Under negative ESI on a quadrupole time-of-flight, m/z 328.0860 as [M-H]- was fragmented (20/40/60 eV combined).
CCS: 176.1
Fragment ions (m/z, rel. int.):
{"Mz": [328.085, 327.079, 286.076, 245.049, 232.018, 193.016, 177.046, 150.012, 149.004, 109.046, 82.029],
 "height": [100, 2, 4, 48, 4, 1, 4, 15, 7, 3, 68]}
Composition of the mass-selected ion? C17H15ClN3O2-. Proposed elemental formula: C17H16ClN3O2. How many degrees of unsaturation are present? 11. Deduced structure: Cc1cc(C2CCCN2C(=O)c2[nH]c3ccccc3c2Cl)no1.
